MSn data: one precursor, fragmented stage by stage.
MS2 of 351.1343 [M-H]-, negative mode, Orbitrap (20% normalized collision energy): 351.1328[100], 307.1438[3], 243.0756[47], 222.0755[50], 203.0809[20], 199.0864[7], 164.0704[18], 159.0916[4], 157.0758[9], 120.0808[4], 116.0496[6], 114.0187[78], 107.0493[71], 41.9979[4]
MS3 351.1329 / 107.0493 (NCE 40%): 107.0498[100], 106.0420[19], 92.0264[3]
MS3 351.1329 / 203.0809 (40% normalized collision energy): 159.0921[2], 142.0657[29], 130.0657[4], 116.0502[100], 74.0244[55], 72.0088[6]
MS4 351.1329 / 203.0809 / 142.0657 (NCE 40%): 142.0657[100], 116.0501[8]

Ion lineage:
C20H19N2O4-, minus C13H12N2O3 gives C7H7O-
1. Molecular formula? C20H20N2O4
2. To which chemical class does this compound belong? Amino acids, peptides, and analogues
3. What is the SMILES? Cc1ccccc1OCC(=O)NC(Cc1c[nH]c2ccccc12)C(=O)O
